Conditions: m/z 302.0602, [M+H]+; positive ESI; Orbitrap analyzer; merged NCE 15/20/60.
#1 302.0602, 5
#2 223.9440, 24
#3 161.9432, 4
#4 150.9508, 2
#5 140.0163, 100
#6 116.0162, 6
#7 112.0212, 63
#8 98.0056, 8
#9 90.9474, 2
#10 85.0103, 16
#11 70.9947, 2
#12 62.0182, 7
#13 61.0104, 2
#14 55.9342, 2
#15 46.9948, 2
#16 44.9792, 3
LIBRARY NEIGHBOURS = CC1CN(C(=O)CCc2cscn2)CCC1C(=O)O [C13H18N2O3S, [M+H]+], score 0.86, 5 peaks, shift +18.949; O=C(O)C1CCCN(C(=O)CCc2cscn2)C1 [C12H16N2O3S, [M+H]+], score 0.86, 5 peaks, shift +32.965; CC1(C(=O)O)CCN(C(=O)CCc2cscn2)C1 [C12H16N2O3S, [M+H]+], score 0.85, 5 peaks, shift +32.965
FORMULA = C14H11N3O3S
SMILES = c1nc(CCc2nc(-c3ccc4c(c3)OCO4)no2)cs1
